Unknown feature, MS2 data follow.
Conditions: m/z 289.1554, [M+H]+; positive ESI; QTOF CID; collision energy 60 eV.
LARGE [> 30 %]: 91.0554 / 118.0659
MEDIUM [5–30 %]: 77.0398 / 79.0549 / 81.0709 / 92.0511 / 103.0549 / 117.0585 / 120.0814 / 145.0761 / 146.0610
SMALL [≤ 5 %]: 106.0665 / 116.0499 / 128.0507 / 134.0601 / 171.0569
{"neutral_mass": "288.1474", "precursor_ion": "C16H21N2O3+", "fragments": "145.0761 C9H9N2+, 120.0814 C8H10N+, 118.0659 C8H8N+, 91.0554 C7H7+, 77.0398 C6H5+", "diagnostic_ions": "77.0398 = phenyl", "formula": "C16H20N2O3", "rdbe": "8", "groups": "amide, lactam, benzene ring", "smiles": "CC1CCOC(C(=O)N2CCNC(=O)c3ccccc32)C1", "name": "1-[(2S,4S)-4-methyloxane-2-carbonyl]-2,3,4,5-tetrahydro-1H-1,4-benzodiazepin-5-one"}
